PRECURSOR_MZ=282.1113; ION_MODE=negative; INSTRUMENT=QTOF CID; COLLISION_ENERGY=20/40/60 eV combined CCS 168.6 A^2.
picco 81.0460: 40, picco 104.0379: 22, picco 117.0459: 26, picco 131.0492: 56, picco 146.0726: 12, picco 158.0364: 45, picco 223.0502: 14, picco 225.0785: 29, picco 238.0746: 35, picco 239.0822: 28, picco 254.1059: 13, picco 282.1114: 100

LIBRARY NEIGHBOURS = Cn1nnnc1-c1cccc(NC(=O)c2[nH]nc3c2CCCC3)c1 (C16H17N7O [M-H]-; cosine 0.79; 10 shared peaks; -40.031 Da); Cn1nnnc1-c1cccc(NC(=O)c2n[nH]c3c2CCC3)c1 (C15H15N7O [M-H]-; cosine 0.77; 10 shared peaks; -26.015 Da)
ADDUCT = [M-H]-
CANDIDATE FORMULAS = C10H22NO6P (+0.4 ppm), C10H22FN3OS2 (-0.9 ppm), C13H13N7O (+1.5 ppm), C12H26ClNS2 (-3.3 ppm), C7H15F2N7O3 (-6.6 ppm); 26 CHNOPSFCl formulas within 10 ppm
FORMULA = C13H13N7O
FRAGMENTS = 81.0460 C4H5N2-
SMILES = Cn1cc(C(=O)Nc2cccc(-c3nnnn3C)c2)cn1
